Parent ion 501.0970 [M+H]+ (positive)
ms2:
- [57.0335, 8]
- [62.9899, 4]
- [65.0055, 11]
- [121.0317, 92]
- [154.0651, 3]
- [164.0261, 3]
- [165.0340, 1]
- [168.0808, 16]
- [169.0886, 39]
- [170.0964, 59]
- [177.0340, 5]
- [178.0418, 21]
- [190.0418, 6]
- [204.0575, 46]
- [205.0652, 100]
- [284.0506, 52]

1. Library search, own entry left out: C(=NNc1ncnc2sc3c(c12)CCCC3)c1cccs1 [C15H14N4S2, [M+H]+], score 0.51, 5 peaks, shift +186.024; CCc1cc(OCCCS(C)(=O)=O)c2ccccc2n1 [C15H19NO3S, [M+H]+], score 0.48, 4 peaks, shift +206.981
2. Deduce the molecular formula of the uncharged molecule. C21H20ClF3N4O3S
3. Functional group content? sulfone; benzene ring; pyridine; indole; imidazole; trifluoromethyl; aryl chloride
4. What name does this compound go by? Rilematovir
5. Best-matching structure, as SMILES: CS(=O)(=O)CCCn1c(Cn2c(=O)n(CC(F)(F)F)c3ccncc32)cc2cc(Cl)ccc21
6. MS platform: Orbitrap ID-X
7. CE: NCE 60%
